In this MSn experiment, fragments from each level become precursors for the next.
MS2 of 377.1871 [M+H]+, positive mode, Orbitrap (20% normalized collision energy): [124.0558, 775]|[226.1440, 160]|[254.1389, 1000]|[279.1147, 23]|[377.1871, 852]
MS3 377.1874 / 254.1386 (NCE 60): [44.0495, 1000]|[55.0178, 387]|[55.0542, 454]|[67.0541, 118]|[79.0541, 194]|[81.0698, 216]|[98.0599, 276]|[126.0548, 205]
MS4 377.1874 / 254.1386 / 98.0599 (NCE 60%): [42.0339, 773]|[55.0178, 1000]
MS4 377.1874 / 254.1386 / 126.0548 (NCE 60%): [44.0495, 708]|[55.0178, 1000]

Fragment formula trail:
C20H26FN2O4+, minus C7H6FN gives C13H20NO4+, minus C8H12O3 gives C5H8NO+
C20H26FN2O4+, minus C7H6FN gives C13H20NO4+, minus C7H12O2 gives C6H8NO2+
Q: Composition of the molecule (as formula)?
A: C20H25FN2O4
Q: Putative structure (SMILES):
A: O=C(C1CC(=O)N(c2ccc(F)cc2)C1)N1CCOCC2(CCOCC2)C1
